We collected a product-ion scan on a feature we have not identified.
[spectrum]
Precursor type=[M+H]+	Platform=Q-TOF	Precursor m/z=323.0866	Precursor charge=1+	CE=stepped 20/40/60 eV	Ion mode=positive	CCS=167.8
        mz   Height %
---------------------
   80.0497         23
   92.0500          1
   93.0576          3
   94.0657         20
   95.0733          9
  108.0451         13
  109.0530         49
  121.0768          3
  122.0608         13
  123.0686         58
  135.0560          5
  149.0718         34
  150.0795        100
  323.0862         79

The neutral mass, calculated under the [M+H]+ assumption, is 323.0866 - 1.0073 = 322.0793 Da.
Exam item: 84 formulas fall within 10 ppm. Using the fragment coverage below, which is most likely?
C9H15ClN6O5 +0.2 ppm, 100%
C13H9F3N6O +1.0 ppm, 100%
C15H15FN2O3S +1.8 ppm, 100%
C14H14N2O7 -2.4 ppm, 100%
C11H14N8S2 +3.2 ppm, 100%
C15H15FN2O3S and C14H14N2O7 explain the fragments about equally well. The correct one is C15H15FN2O3S (+1.8 ppm, RDBE 9).
Candidate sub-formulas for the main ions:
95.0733 C6H9N+, loss of C9H7FNO3S
94.0657 C6H8N+, loss of C9H8FNO3S
93.0576 C6H7N+, loss of C9H9FNO3S
80.0497 C5H6N+, loss of C10H10FNO3S
Cleavage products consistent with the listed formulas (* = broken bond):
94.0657 *c1cc(C)cnc1*
93.0576 *c1cc(C)cnc1*
The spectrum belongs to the C15H15FN2O3S compound Cc1cnc2c(c1)N(S(=O)(=O)c1cc(F)ccc1C)CCO2.
